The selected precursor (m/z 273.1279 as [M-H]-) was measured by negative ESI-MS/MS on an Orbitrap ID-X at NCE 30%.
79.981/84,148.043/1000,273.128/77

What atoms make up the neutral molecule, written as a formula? C12H22N2O3S
Which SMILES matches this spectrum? O=C(NCC1CCCC1)NS(=O)(=O)C1CCCC1
